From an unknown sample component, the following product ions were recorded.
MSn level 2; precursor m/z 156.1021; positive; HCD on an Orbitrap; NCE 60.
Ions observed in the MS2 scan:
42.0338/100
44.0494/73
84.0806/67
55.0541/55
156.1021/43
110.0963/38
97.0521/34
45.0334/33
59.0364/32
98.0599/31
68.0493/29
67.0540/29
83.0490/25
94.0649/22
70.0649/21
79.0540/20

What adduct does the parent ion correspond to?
[M+H]+
Give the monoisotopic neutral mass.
155.0946
MS2 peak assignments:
110.0963 C7H12N+; 84.0806 C5H10N+; 55.0541 C4H7+; 44.0494 C2H6N+; 42.0338 C2H4N+
Precursor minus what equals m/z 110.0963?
CH2O2
Which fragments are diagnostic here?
84.0806 = tetrahydropyridinium (piperidine type)
Which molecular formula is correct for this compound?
C8H13NO2
Which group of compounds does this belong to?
Organoheterocyclic compounds > Oxazinanes > Morpholines
Which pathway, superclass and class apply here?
Alkaloids > Ornithine alkaloids > Tropane alkaloids
Report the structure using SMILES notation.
CN1C2CC(O)CC1C1OC12
Proposed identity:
Scopine
